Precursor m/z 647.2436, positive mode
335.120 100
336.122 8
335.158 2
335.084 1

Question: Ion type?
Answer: [2M+Na]+
Question: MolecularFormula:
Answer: C15H18F2N2O3
Question: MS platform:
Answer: Bruker timsTOF Pro 2
Question: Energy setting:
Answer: 40 eV
Question: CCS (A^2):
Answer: 233.1
